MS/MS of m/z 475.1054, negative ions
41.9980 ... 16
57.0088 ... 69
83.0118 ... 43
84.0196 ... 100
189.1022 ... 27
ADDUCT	[M-H]-
FORMULA	C21H22Cl2N6O3
FRAGMENTS	41.9980 CNO-
DIAGNOSTIC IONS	41.9980 = cyanate
SMILES	CCN(CC)c1ccc(C=NNC(=O)c2nonc2N)c(OCc2ccc(Cl)cc2Cl)c1
INSTRUMENT	Orbitrap ID-X
COLLISION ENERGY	NCE 60
